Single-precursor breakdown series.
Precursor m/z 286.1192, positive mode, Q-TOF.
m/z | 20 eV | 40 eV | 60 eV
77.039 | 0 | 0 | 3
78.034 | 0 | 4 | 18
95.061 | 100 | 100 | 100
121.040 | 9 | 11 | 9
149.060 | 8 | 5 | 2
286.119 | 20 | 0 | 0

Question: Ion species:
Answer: [M+H]+
Question: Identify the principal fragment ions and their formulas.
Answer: 121.040 C6H5N2O+; 95.061 C5H7N2+; 78.034 C5H4N+
Question: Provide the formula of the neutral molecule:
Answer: C15H15N3O3
Question: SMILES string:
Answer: O=C(NCc1cccc2c1OCCO2)Nc1ccncc1
